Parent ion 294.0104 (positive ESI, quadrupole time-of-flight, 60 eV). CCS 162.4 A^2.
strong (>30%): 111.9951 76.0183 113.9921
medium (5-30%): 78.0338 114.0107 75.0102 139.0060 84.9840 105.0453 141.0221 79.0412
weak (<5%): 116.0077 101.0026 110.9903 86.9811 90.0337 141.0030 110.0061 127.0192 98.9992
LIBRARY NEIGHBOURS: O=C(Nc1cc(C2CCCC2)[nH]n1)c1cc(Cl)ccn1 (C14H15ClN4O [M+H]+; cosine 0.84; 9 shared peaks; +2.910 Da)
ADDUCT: [M+H]+
FORMULA: C12H8ClN3O2S
FRAGMENTS: 114.0107 C5H5ClN+; 111.9951 C5H3ClN+; 78.0338 C5H4N+; 76.0183 C5H2N+; 75.0102 C5HN+
SMILES: c1cc(Cn2nc(-c3cccs3)oc2=O)ncc1Cl
